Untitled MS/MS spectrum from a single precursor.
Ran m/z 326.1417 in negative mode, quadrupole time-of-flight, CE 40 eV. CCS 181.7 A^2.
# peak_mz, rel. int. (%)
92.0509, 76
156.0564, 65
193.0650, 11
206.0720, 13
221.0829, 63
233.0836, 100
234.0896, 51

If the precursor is [M-H]-, then M = 326.1417 + 1.0073 = 327.1490 Da.
Candidates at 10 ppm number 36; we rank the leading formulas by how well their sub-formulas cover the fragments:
C17H18FN5O -1.7 ppm, 100%
C20H17N5 +1.8 ppm, 100%
C19H21NO4 +5.9 ppm, 100%
C17H21N5S -8.5 ppm, 100%
C12H21N7O2S +3.8 ppm, 97%
Tie-break: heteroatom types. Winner C20H17N5 (+1.8 ppm, RDBE 15); runner-up C19H21NO4 needs more element kinds.
Subformula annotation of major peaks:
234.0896 C14H10N4-, loss of C6H6N
233.0836 C14H9N4-, loss of C6H7N
221.0829 C13H9N4-, loss of C7H7N
206.0720 C13H8N3-, loss of C7H8N2
193.0650 C12H7N3-, loss of C8H9N2
92.0509 C6H6N-, loss of C14H10N4
Fragment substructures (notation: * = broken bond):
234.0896 *CNc1cc(C)c(C#N)c2nc3ccccc3n12
233.0836 *CNc1cc(C)c(C#N)c2nc3ccccc3n12
221.0829 *Nc1cc(C)c(C#N)c2nc3ccccc3n12
206.0720 *c1cc(C)c(C#N)c2nc3ccccc3n12
Formula C20H17N5 - structure Cc1cc(NCCc2ccccn2)n2c(nc3ccccc32)c1C#N.
